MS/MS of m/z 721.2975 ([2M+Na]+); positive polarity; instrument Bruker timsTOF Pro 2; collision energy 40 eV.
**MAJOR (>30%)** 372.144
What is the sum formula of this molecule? C19H19N5O2
Annotate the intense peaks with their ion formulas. 372.144 C19H19N5NaO2+
